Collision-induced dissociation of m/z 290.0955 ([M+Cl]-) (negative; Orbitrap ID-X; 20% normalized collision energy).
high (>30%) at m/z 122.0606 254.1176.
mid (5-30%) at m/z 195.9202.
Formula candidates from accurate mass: C16H17NO2 (+0.7 ppm), C6H15F2N7O2 (+2.2 ppm), C11H20F3NS (-3.0 ppm); 10 CHNOPSFCl formulas within 5 ppm
Which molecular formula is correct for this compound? C16H17NO2
Product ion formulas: 254.1176 C16H16NO2-, 122.0606 C7H8NO-
In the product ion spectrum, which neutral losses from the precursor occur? ClH (hydrogen chloride) to 254.1176
Molecular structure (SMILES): C(Cc1ccccc1)C(=O)Nc1cc(C)ccc1O
